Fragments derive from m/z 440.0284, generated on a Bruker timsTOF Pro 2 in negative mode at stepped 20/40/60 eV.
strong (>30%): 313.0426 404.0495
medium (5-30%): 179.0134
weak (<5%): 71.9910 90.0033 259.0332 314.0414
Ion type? [M+Cl]-. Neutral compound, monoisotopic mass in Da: 405.0584. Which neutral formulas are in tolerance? C13H21Cl2NO9 (-0.8 ppm), C13H14ClF2N7O2S (+0.9 ppm), C15H20ClN3O4S2 (+1.5 ppm), C19H9F2N7S (-4.5 ppm); 221 CHNOPSFCl formulas within 10 ppm. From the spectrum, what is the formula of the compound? C15H20ClN3O4S2. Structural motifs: amide; sulfonamide; thioether; benzene ring; pyrrolidine; aryl chloride. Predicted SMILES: Clc1ccc(NC(=O)CCSCC(N)=O)cc1S(=O)(=O)N1CCCC1.
